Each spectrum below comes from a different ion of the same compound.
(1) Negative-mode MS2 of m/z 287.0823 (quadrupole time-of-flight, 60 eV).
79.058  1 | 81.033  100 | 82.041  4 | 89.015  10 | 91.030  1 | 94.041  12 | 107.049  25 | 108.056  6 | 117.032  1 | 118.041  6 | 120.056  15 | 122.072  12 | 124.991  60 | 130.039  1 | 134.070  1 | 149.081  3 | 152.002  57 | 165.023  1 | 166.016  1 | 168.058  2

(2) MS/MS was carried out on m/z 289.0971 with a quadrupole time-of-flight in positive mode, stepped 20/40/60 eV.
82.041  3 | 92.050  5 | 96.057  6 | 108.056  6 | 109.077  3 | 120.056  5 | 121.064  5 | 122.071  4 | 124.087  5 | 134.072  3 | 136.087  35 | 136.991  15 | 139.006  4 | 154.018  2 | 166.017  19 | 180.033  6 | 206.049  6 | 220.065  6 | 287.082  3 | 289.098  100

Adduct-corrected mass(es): 288.0896 from 287.0823 as [M-H]-, 288.0898 from 289.0971 as [M+H]+.
Composition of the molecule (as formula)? C13H13ClN6. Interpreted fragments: from the [M-H]- precursor, 152.002 C6H3ClN3-, 124.991 C5H2ClN2-, 120.056 C6H6N3-, 107.049 C5H5N3-, 81.033 C3H3N3-. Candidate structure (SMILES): n1c[nH]c(C2CCCN(c3ccc(Cl)c(C#N)n3)C2)n1.
